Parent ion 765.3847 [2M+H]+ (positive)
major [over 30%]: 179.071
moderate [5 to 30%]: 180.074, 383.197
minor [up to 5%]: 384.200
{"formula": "C22H26N2O4", "fragments": "383.197 C22H27N2O4+; 179.071 C10H11O3+", "smiles": "COc1cc(CNCc2cccc(NC(=O)C3CCC3)c2)cc2c1OCCO2", "instrument": "Bruker timsTOF Pro 2", "collision_energy": "40 eV", "ccs": "271.4"}
